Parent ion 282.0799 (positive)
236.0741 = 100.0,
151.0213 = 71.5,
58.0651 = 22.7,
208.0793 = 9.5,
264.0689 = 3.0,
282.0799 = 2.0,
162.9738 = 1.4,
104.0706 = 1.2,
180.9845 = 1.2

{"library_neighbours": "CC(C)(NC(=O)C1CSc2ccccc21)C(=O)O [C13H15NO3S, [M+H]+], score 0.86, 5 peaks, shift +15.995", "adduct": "[M+H]+", "neutral_mass": "281.0722", "formula": "C13H15NO4S", "fragments": "236.0741 C12H14NO2S+, 208.0793 C11H14NOS+, 151.0213 C8H7OS+, 58.0651 C3H8N+", "smiles": "CC(C)(NC(=O)C1CSc2ccccc2O1)C(=O)O", "instrument": "Orbitrap ID-X", "collision_energy": "NCE 20"}
